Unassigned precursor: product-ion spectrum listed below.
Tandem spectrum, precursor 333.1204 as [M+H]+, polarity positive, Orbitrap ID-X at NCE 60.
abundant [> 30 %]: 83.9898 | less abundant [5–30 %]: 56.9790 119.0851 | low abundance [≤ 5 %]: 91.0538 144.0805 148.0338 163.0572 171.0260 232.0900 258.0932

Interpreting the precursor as [M+H]+ gives M = 333.1204 - 1.0073, i.e. 332.1131 Da.
Tolerance 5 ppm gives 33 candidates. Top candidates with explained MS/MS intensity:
C16H20N4S2 +0.6 ppm, 100%
C15H22ClFN2OS +1.8 ppm, 99%
C13H18F2N4O2S +3.8 ppm, 99%
Rather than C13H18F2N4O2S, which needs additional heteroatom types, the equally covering C16H20N4S2 is selected (+0.6 ppm, RDBE 9).
Diagnostic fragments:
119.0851 C9H11+, loss of C7H10N4S2
56.9790 C2HS+, loss of C14H20N4S
Annotation: CCCSCc1nnc2sc(Cc3ccc(C)c(C)c3)nn12, C16H20N4S2
